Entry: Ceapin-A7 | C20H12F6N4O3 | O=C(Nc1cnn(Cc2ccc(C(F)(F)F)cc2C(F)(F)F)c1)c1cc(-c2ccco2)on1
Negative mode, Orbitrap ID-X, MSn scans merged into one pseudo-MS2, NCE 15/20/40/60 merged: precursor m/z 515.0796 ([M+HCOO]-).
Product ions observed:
41.0031   7
49.0082   11 "C4H-"
64.0190   3 "C4H2N-"
65.9983   100 "C3NO-"
67.0188   26 "C4H3O-"
90.0347   6 "C6H4N-"
92.0141   2
134.0245   91 "C7H4NO2-"
300.0264   2
403.0619   3 "C19H8F5N4O-"
447.0922   5
